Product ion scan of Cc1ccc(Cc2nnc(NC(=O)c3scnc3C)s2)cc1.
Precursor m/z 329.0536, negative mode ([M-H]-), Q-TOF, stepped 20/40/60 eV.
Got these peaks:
70.996,0.19; 98.007,0.26; 166.008,0.87; 329.054,1.00
